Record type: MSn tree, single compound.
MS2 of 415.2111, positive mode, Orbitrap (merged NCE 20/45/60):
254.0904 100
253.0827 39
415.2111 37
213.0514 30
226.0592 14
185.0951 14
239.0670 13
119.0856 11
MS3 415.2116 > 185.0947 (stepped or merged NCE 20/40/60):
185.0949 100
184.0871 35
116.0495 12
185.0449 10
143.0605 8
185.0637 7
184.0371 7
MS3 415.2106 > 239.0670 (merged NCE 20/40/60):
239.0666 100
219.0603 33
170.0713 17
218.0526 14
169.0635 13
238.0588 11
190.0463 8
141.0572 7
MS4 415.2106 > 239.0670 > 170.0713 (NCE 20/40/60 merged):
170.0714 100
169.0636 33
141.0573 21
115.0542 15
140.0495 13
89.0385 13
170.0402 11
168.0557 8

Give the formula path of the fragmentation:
C23H26F3N4+ -(C12H15F3N)-> C11H11N3+
- Which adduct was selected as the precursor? [M+H]+
- Predicted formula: C23H25F3N4
- Tentative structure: FC(F)(F)c1c(CN2CCC(c3ccccc3)CC2)ccn2c(CC3CC3)nnc12
